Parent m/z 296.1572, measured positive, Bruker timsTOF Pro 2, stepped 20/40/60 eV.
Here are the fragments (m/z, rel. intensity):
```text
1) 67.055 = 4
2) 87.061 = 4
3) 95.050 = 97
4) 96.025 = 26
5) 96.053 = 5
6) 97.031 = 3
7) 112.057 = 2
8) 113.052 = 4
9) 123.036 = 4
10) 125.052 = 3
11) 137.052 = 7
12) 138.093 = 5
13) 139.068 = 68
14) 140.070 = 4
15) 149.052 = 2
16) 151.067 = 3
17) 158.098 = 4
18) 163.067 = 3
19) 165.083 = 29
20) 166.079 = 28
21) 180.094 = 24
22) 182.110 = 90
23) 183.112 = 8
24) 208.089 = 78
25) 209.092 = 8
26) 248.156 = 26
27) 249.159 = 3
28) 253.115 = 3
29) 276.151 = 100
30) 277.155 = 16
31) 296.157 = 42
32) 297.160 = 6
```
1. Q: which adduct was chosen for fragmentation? [M+H]+
2. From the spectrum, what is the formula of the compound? C15H19F2N3O
3. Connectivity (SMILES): O=C(N1CCN(c2cccc(F)n2)CC1)C1(F)CCCC1
